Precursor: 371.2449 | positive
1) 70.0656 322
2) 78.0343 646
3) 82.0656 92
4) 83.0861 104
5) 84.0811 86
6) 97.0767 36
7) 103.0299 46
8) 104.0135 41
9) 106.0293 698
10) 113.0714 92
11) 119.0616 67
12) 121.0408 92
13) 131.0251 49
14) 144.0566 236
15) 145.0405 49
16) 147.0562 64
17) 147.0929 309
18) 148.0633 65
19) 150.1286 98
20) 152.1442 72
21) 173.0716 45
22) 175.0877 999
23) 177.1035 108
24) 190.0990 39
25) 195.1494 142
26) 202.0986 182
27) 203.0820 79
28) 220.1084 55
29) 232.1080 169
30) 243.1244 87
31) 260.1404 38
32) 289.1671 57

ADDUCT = [M+H]+
CANDIDATE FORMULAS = C21H30N4O2 (+2.0 ppm), C11H28F2N10O2 (+3.1 ppm), C14H27FN10O (+6.2 ppm), C26H30N2 (-8.8 ppm), C13H31FN6O5 (+9.8 ppm); 36 CHNOPSFCl formulas within 10 ppm
FORMULA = C21H30N4O2
FRAGMENTS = 175.0877 C10H11N2O+, 106.0293 C6H4NO+, 78.0343 C5H4N+
SMILES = O=C(NC1CCN(CC2CCCC2)C1)c1cccc(C(=O)N2CCCC2)n1
INSTRUMENT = Bruker timsTOF Pro 2
COLLISION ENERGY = 60 eV
CCS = 203.2
